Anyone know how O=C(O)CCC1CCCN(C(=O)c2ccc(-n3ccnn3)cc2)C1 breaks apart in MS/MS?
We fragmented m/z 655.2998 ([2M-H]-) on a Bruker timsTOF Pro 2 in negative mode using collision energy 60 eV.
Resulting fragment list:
s (> 30 %): [327.146 [C17H19N4O3-]	299.140	255.150]
m (5–30 %): [283.158 [C16H19N4O-]	253.134	144.056 [C8H6N3-]	116.050 [C8H6N-]]
w (≤ 5 %): [227.119	159.055	156.103 [C8H14NO2-]	138.092 [C8H12NO-]]
CCS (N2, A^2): 245.7
